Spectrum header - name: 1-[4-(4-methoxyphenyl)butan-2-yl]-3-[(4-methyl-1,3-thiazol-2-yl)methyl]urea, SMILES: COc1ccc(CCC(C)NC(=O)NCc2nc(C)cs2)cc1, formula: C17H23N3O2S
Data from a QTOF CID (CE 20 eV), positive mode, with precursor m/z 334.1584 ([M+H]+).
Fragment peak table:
m/e | Relative [%] | label
129.0486 | 100 | C5H9N2S+
112.0221 | 34 | C5H6NS+
155.0280 | 17 | C6H7N2OS+
180.1390 | 11 | C11H18NO+
121.0653 | 3 | C8H9O+
334.1574 | 3 | C17H24N3O2S+
CCS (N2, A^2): 174.9
